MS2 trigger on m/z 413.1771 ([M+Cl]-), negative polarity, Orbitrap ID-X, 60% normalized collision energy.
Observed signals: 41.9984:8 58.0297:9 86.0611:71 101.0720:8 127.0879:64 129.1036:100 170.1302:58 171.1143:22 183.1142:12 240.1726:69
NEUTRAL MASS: 378.2067
PRECURSOR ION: C19H27ClFN4O3-
FRAGMENTS: 183.1142 C9H15N2O2-, 171.1143 C8H15N2O2-, 170.1302 C8H16N3O-, 129.1036 C6H13N2O-, 127.0879 C6H11N2O-, 86.0611 C4H8NO-, 58.0297 C2H4NO-, 41.9984 CNO-
DIAGNOSTIC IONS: 41.9984 = cyanate
FORMULA: C19H27FN4O3
RDBE: 8
GROUPS: amide, urea, benzene ring, piperidine, aryl fluoride
SMILES: CC(C)C(=O)NCCNC(=O)C1CCCN(C(=O)Nc2ccccc2F)C1
